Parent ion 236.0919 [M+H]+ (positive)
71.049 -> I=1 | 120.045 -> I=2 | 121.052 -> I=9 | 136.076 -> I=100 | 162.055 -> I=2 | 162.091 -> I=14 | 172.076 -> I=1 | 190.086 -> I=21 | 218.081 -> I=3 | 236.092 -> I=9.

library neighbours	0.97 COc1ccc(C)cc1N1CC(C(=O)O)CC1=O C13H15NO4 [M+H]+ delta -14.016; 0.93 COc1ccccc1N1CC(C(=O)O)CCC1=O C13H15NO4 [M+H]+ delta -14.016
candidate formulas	C12H13NO4 (+0.7 ppm), C10H15F2NOS (+1.6 ppm), C9H14FNO5 (-4.2 ppm), C7H14ClN5O2 (+4.3 ppm), C13H9N5 (-5.0 ppm)
formula	C12H13NO4
fragments	190.086 C11H12NO2+, 162.091 C10H12NO+, 136.076 C8H10NO+, 121.052 C7H7NO+
smiles	COc1ccccc1N1CC(C(=O)O)CC1=O
instrument	Orbitrap ID-X
collision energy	NCE 30%
